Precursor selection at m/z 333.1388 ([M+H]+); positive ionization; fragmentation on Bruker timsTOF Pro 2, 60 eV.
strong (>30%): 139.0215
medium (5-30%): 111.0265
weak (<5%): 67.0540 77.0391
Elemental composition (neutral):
C16H20N4O2S
Structure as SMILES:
COc1ccnc(N2CCN(C(=O)c3cc(C)c(C)s3)CC2)n1
